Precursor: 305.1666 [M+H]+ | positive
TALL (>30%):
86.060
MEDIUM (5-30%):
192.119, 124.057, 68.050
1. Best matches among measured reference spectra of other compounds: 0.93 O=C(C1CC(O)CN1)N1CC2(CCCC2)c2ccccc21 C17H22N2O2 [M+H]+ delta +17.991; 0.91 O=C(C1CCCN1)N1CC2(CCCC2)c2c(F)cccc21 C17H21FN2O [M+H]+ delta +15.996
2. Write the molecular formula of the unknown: C17H21FN2O2
3. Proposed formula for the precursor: C17H22FN2O2+
4. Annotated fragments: 192.119 C12H15FN+; 124.057 C7H7FN+; 86.060 C4H8NO+; 68.050 C4H6N+
5. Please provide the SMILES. O=C(C1CC(O)CN1)N1CC2(CCCC2)c2c(F)cccc21
6. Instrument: Bruker timsTOF Pro 2
7. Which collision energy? 40 eV
8. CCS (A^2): 174.3
